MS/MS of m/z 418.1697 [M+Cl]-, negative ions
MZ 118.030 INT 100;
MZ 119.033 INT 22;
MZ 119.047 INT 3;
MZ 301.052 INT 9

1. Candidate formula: C22H26FN3O2
2. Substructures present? amide, tertiary amine, benzene ring, piperidine, aryl fluoride
3. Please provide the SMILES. CC(=O)NCC1CCCN(C(C(=O)Nc2ccc(F)cc2)c2ccccc2)C1
4. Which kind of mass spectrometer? Bruker timsTOF Pro 2
5. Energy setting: 20/40/60 eV combined
6. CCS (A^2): 284.2
